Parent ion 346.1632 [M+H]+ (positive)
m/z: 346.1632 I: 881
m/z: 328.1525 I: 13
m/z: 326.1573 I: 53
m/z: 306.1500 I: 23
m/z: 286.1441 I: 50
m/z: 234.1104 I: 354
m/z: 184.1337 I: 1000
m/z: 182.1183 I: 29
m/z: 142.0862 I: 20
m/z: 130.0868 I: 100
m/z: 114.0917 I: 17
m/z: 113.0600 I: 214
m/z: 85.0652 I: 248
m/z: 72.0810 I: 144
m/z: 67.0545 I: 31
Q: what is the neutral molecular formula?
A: C17H22F3NO3
Q: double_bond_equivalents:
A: 6
Q: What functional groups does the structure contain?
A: amide, benzene ring, trifluoromethyl
Q: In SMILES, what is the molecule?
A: CCC(CNC(=O)C1CCOCC1)Oc1cccc(C(F)(F)F)c1
Q: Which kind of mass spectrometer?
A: Bruker timsTOF Pro 2
Q: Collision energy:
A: 20 eV
Q: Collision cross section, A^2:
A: 178.6
